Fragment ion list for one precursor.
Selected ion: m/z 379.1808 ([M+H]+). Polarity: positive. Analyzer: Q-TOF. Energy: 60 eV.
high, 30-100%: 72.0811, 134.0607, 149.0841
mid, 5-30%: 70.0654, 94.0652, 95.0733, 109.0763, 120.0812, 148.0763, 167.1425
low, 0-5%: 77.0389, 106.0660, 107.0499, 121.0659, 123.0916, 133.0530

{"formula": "C18H26N4O3S", "smiles": "Cc1ccc2c(c1)OCCN2S(=O)(=O)c1c(C)nn(CCN(C)C)c1C"}
